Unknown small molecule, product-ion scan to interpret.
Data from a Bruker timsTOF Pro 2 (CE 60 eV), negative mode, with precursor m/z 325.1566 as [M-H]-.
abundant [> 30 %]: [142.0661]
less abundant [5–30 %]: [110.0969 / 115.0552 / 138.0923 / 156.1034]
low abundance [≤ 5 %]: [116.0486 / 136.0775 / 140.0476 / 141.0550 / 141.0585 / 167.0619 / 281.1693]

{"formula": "C19H22N2O3", "smiles": "O=C(O)CCC1CCCCN1C(=O)c1ccc(-c2ccccc2)[nH]1"}
